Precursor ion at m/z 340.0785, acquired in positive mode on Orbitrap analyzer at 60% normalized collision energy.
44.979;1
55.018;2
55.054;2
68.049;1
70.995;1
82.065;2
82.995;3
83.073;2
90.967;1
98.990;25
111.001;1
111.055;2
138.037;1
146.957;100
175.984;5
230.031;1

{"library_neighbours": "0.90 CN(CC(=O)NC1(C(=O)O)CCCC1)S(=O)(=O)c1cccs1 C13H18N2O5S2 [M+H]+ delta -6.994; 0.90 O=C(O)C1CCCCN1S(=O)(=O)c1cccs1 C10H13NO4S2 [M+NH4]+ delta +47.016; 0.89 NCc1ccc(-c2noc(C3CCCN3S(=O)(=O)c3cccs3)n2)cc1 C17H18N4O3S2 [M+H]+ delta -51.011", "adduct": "[M+H]+", "formula": "C14H17N3O3S2", "fragments": "175.984 C5H6NO2S2+, 146.957 C4H3O2S2+, 82.995 C4H3S+", "rdbe": "8", "smiles": "n1nc(C)ccc1OC1CCCN(S(=O)(=O)c2cccs2)C1"}
